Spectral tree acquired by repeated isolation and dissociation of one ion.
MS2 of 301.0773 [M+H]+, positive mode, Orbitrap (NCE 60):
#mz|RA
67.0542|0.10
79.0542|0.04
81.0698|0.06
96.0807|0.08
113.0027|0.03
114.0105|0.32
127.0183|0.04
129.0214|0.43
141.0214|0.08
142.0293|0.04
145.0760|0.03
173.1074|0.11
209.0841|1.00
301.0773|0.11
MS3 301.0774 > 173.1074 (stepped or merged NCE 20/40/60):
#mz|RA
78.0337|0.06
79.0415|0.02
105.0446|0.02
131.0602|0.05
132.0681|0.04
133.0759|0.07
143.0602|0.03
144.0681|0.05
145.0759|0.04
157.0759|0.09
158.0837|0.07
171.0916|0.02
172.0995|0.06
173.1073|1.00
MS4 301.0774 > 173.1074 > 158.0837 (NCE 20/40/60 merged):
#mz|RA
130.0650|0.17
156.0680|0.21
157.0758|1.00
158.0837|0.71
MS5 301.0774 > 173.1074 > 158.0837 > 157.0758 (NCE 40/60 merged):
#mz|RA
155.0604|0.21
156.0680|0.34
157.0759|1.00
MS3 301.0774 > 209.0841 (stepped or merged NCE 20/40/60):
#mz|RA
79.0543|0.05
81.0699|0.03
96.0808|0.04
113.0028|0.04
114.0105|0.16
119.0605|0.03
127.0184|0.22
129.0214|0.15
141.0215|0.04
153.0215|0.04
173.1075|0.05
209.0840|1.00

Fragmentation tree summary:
C13H18ClN2O2S+ -(C2H5ClO2S)-> C11H13N2+ -(CH3)-> C10H10N2+ -(H)-> C10H9N2+
C13H18ClN2O2S+ -(C2H4O2S)-> C11H14ClN2+
Which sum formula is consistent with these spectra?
C13H17ClN2O2S
Which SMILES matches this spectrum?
O=S1(=O)CCC2(CCCN(c3ccncc3Cl)C2)C1
